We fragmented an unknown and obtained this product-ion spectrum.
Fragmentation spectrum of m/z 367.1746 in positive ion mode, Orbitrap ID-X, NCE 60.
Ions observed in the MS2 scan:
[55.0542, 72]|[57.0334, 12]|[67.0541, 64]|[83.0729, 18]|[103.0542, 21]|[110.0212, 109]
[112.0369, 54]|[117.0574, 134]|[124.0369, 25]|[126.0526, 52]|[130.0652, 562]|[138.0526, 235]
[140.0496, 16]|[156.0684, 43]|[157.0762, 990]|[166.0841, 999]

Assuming [M+H]+, what neutral mass results? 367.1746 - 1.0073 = 366.1673 Da.
At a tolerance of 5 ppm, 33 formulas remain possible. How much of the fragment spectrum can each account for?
C13H19FN10O2 -0.9 ppm, 100%
C18H21F3N4O +1.6 ppm, 100%
C16H18N10O +2.2 ppm, 100%
C14H23N8O2P -2.3 ppm, 100%
Fragment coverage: C18H21F3N4O equals C16H18N10O. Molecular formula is C18H21F3N4O (+1.6 ppm, RDBE 9).
Annotated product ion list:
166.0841 C7H11F3N+, loss of C11H11N3O
157.0762 C10H9N2+, loss of C8H13F3N2O
138.0526 C5H7F3N+, loss of C13H15N3O
130.0652 C9H8N+, loss of C9H14F3N3O
126.0526 C4H7F3N+, loss of C14H15N3O
112.0369 C3H5F3N+, loss of C15H17N3O
110.0212 C3H3F3N+, loss of C15H19N3O
67.0541 C5H7+, loss of C13H15F3N4O
55.0542 C4H7+, loss of C14H15F3N4O
Structural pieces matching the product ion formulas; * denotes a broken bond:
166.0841 *C1CCCN(CC(F)(F)F)C1
157.0762 *Cc1ccccc1-n1cccn1
Conclusion: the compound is O=C(NCc1ccccc1-n1cccn1)C1CCCN(CC(F)(F)F)C1, formula C18H21F3N4O.
